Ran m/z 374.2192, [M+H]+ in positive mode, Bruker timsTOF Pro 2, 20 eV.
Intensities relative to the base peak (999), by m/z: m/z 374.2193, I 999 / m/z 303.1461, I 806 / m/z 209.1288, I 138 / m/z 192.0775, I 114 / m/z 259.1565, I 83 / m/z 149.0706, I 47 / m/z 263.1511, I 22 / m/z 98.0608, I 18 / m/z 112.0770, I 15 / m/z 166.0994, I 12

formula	C19H27N5O3
smiles	O=C(N1CCCC1)N1CCC(C(=O)N2CCCC2c2ccc(O)nn2)CC1
